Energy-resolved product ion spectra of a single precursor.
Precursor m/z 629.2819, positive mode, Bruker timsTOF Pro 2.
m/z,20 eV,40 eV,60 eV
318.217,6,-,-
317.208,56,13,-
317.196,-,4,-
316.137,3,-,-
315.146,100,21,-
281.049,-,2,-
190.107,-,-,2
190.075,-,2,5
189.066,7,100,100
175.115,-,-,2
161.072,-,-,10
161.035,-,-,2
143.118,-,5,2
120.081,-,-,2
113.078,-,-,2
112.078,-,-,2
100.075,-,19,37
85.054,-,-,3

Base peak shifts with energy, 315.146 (C16H19N4O3+) first, then 189.066 (C10H9N2O2+) at the top of the ramp.
{"adduct": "[2M+H]+", "formula": "C16H18N4O3", "smiles": "CCn1c(=O)[nH]c2ccc(C(=O)N3CC(=O)N(C)C4CC43)cc21"}
